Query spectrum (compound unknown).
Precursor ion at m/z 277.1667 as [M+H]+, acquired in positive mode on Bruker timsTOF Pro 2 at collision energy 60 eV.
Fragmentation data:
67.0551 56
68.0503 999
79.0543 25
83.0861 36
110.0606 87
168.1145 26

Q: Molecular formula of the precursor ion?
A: C14H21N4O2+
Q: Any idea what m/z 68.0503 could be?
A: C4H6N+
Q: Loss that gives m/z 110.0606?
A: C8H13N3O
Q: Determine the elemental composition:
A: C14H20N4O2
Q: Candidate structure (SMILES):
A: Cc1noc(C)c1CNc1nnc(CC2CCCC2)o1
